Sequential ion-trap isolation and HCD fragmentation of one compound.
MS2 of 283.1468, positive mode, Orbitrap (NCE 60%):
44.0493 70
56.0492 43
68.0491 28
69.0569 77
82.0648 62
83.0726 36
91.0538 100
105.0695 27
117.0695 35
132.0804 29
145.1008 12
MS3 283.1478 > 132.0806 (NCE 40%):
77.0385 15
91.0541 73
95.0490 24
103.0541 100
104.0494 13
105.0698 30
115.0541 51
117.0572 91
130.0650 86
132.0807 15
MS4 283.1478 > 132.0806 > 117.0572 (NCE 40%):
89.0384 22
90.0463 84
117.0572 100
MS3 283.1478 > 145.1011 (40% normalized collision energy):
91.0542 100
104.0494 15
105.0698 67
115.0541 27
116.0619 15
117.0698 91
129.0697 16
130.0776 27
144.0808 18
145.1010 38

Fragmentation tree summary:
C14H23N2O2S+ -(C3H10N2O2S)-> C11H13+
Anyone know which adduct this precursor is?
[M+H]+
What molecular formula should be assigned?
C14H22N2O2S
SMILES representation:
CN(C)S(=O)(=O)N1CCC(Cc2ccccc2)CC1
Which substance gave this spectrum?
4-benzyl-N,N-dimethylpiperidine-1-sulfonamide
